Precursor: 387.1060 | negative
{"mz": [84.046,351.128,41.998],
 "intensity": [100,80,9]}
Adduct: [M+Cl]-
Candidate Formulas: C19H26ClO2P (+2.0 ppm), C19H20N4OS (+2.3 ppm), C18H25ClN2OS (-2.9 ppm), C11H24F4N4S2 (-3.6 ppm); 38 CHNOPSFCl formulas within 5 ppm
Formula: C19H20N4OS
Fragments: 351.128 C19H19N4OS-; 84.046 C4H6NO-; 41.998 CNO-
Smiles: CCc1cc2c(Nc3ccc(CN4CCCC4=O)cc3)ncnc2s1
Instrument: Orbitrap ID-X, MSn scans merged into one pseudo-MS2
Collision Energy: NCE 15/20/40/60 merged
